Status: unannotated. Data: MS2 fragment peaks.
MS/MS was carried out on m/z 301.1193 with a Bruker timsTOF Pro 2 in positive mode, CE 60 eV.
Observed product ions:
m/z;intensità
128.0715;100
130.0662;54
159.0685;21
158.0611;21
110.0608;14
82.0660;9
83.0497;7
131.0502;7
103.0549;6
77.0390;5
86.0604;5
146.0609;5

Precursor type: [M+H]+. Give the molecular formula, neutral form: C16H16N2O4. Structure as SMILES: O=C(O)C1CCN(C(=O)Cn2ccc(=O)c3ccccc32)C1.
